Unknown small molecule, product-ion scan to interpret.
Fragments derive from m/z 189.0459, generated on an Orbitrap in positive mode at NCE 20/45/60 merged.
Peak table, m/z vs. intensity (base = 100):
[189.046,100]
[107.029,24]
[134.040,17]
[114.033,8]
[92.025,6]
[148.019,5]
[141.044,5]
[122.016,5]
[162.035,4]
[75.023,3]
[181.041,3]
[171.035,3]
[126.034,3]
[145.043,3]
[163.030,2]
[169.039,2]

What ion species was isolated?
[M+H-H2O]+
Composition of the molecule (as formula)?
C10H7FN2O2
Molecular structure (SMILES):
O=C(O)c1c(F)cccc1-n1cccn1
